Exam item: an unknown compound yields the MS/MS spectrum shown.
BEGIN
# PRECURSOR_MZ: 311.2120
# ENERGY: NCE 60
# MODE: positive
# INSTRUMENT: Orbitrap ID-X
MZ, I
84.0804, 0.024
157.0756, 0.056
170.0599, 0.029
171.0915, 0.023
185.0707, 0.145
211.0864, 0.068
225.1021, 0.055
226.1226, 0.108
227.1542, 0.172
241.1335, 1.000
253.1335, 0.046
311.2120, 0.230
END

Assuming [M+H]+, subtracting the adduct gives 311.2120 - 1.0073 = 310.2047 Da for the neutral.
7 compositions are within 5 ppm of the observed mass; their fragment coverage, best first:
C20H26N2O +0.7 ppm, 100%
C10H24F2N8O +2.0 ppm, 100%
C12H28ClFN6 -0.2 ppm, 85%
C12H30N4O3S +2.8 ppm, 5%
Tied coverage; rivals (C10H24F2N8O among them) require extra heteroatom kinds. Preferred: C20H26N2O, +0.7 ppm, RDBE 9.
Fragment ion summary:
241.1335 C15H17N2O+, loss of C5H10
227.1542 C15H19N2+, loss of C5H8O
226.1226 C15H16NO+, loss of C5H11N
225.1021 C14H13N2O+, loss of C6H14
211.0864 C13H11N2O+, loss of C7H16
185.0707 C11H9N2O+, loss of C9H18
157.0756 C10H9N2+, loss of C10H18O
Assign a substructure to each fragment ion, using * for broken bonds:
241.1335 *Nc1c2c(nc3ccccc13)CC(C)(C)CC2=O
227.1542 *Cc1nc2ccccc2c(NCCCCC)c1*
226.1226 *c1c2c(nc3ccccc13)CC(C)(C)CC2=O
What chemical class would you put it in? Benzoquinolines
So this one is 3,3-dimethyl-9-(pentylamino)-3,4-dihydro-1(2H)-acridinone, C20H26N2O, with SMILES CCCCCNc1c2c(nc3ccccc13)CC(C)(C)CC2=O.
